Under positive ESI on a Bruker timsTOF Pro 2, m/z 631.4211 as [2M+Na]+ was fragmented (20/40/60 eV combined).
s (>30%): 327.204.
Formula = C18H28N2O2
Fragments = 327.204 C18H28N2NaO2+
